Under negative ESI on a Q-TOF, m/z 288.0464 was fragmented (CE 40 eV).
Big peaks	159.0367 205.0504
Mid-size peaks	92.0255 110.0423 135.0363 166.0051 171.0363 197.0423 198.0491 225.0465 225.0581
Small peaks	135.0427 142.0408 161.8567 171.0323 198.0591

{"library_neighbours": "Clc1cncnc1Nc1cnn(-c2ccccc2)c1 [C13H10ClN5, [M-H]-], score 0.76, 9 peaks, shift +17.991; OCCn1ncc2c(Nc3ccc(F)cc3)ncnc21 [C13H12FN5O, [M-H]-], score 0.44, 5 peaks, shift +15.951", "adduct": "[M-H]-", "neutral_mass": "289.0531", "formula": "C13H9ClFN5", "smiles": "Fc1ccccc1-n1cc(Nc2ncncc2Cl)cn1"}
